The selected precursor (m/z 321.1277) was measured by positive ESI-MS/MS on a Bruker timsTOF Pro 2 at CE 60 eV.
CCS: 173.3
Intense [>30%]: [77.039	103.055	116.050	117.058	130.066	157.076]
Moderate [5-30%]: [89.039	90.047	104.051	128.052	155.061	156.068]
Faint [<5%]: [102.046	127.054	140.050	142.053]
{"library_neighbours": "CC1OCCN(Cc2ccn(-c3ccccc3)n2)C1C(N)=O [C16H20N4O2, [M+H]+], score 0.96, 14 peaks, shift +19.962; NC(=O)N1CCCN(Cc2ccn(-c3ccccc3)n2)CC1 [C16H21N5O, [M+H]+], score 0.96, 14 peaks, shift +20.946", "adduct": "[M+H]+", "formula": "C16H20N2O3S", "fragments": "157.076 C10H9N2+; 155.061 C10H7N2+; 77.039 C6H5+", "diagnostic_ions": "77.039 = phenyl", "smiles": "O=S(=O)(CCC1CCCO1)Cc1ccn(-c2ccccc2)n1"}
